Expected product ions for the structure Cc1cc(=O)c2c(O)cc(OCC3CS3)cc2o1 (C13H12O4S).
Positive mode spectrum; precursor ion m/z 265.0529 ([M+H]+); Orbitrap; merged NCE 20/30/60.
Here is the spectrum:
mass:44.9793 RelativeIntensity:32 id:CHS+
mass:73.0104 RelativeIntensity:100 id:C3H5S+
mass:193.0498 RelativeIntensity:5 id:C10H9O4+
mass:205.0499 RelativeIntensity:3 id:C11H9O4+
mass:223.0065 RelativeIntensity:5
mass:231.0658 RelativeIntensity:4 id:C13H11O4+
mass:265.0536 RelativeIntensity:40 id:C13H13O4S+
